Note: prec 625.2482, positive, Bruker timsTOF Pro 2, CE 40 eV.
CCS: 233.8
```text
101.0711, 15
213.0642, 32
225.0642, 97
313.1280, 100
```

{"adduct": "[2M+H]+", "formula": "C14H15F3N4O", "rdbe": "8", "smiles": "CCNC(=O)NCc1ccc(-n2ccc(C(F)(F)F)n2)cc1"}
